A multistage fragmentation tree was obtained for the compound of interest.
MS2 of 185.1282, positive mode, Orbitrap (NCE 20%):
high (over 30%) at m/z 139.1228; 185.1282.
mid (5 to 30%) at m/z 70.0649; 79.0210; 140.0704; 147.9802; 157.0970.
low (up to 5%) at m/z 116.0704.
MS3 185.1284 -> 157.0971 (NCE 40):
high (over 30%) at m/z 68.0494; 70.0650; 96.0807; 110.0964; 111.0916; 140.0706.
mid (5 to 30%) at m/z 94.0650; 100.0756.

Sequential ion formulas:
C9H17N2O2+ -(C2H4)-> C7H13N2O2+
Q: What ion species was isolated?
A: [M+H]+
Q: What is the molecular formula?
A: C9H16N2O2
Q: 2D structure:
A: O=C(O)C1CCCN1C1CCNC1
